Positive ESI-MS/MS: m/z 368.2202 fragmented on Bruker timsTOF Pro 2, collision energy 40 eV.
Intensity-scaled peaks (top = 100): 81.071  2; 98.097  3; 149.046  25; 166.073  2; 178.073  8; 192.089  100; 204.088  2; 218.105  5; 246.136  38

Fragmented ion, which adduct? [M+H]+
exact_mass_neutral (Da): 367.2121
Give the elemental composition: C19H25N7O
What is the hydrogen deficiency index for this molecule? 11
Which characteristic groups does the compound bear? tertiary amine, aniline nitrogen, pyridine, pyrazole, pyrimidine
Connectivity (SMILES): CN(Cc1ccccn1)C1CCCN(c2nc3c(cnn3C)c(=O)[nH]2)CC1
